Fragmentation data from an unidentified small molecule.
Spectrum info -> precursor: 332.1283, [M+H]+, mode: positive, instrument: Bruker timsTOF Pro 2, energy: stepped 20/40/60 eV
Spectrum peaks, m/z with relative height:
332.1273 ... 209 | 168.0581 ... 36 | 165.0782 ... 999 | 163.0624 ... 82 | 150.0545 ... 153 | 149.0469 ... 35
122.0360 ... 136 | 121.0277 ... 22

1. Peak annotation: 168.0581 C9H11ClN+
2. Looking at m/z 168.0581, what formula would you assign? C9H11ClN+
3. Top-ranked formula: C16H18ClN5O
4. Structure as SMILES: CN(C)c1ncc(NC(=O)N2CCc3cc(Cl)ccc3C2)cn1
